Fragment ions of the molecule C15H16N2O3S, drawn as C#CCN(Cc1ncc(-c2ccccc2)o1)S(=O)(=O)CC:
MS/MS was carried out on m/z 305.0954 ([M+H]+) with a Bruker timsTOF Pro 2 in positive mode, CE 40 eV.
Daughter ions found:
| m/z | rel. int. | ion |
|---|---|---|
| 77.0388 | 4 | C6H5+ |
| 103.0547 | 100 |  |
| 105.0340 | 6 |  |
| 156.0815 | 2 |  |
| 158.0607 | 14 | C10H8NO+ |
